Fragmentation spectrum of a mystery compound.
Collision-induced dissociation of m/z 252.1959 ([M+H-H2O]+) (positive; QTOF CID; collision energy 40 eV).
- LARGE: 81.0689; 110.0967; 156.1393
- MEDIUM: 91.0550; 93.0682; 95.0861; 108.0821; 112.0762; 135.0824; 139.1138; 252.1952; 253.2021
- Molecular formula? C15H27NO3
- Name: 3-hydroxy-4-methyl-1-{3-oxa-9-azaspiro[5.5]undecan-9-yl}pentan-1-one
- Structure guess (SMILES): CC(C)C(O)CC(=O)N1CCC2(CCOCC2)CC1
